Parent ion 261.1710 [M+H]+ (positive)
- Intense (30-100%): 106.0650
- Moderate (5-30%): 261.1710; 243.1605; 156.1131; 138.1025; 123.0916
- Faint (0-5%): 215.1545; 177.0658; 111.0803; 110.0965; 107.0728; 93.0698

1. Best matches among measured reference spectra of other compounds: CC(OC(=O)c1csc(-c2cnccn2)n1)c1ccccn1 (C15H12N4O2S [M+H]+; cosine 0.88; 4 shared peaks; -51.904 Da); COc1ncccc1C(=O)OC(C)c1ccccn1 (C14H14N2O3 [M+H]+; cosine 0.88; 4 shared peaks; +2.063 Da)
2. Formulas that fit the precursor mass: C14H20N4O (0.0 ppm), C14H28S2 (+1.8 ppm), C11H21FN4O2 (-4.3 ppm)
3. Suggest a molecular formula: C14H20N4O
4. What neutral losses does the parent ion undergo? H2O (water) to 243.1605
5. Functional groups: alcohol, pyridine
6. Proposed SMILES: CC(C)C(O)Cc1cn(C(C)c2ccccn2)nn1
7. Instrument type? Orbitrap ID-X
8. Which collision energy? 20% (normalized)
